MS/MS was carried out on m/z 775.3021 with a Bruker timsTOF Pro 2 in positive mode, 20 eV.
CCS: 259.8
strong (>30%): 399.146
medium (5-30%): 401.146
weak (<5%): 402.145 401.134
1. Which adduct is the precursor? [2M+Na]+
2. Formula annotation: C18H24N4O3S
3. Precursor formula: C36H48N8NaO6S2+
4. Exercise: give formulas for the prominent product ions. 399.146 C18H24N4NaO3S+
5. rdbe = 9
